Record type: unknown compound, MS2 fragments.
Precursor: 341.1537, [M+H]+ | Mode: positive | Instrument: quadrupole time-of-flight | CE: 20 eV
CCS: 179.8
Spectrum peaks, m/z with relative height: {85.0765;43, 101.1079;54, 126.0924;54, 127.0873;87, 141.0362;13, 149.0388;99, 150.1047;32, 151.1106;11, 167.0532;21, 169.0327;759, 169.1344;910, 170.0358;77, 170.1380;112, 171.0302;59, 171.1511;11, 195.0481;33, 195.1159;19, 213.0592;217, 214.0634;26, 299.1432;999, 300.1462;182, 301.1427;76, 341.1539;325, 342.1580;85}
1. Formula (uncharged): C16H24N2O4S
2. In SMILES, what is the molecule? CCOc1cc(C)c(C)cc1S(=O)(=O)N1CCN(C(C)=O)CC1
3. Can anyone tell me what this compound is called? 1-[4-(2-ethoxy-4,5-dimethylbenzenesulfonyl)piperazin-1-yl]ethan-1-one
